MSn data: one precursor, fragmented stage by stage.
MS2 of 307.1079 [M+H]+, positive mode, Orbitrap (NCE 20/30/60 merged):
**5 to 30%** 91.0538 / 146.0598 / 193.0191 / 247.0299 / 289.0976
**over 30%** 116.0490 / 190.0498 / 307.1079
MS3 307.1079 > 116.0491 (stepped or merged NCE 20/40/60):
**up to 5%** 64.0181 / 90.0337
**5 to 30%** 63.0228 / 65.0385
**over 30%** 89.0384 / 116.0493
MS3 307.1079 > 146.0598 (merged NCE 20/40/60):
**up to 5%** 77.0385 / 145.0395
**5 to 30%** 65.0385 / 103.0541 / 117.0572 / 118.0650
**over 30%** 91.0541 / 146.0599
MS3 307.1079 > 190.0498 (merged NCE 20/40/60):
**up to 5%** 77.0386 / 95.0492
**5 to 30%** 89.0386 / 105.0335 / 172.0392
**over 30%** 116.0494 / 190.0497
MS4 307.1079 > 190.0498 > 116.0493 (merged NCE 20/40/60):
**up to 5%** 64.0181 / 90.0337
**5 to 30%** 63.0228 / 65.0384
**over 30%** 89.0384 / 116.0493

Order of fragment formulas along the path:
C18H15N2O3+ -(C10H9NO3)-> C8H6N+
C18H15N2O3+ -(C9H7NO2)-> C9H8NO+
{"formula": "C18H14N2O3", "smiles": "CC(=O)c1cccc(NC(=O)c2ncc(-c3ccccc3)o2)c1"}
